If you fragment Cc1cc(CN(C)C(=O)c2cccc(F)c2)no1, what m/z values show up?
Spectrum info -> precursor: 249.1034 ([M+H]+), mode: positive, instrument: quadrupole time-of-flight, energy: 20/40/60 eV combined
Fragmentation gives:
123.0247 (100)[C7H4FO+] 95.0296 (63)[C6H4F+] 75.0232 (11)[C6H3+] 74.0156 (6)[C6H2+] 249.1038 (3)[C13H14FN2O2+]
